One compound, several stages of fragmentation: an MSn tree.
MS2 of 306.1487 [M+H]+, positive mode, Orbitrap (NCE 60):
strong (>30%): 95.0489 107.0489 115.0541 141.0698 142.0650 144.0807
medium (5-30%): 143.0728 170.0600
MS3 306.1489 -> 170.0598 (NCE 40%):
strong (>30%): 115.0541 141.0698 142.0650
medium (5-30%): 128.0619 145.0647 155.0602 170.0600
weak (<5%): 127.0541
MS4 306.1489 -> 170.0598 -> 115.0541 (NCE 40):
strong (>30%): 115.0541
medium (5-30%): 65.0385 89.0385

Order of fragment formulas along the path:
C20H20NO2+ -(C9H12O)-> C11H8NO+ -(C2HNO)-> C9H7+
What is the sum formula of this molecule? C20H19NO2
Proposed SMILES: CCC(Oc1ccccc1)C(=O)Nc1cccc2ccccc12
